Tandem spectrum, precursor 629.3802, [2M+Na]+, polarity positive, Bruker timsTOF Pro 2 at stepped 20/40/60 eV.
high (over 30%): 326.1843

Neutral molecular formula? C17H25N3O2
Precursor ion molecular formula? C34H50N6NaO4+
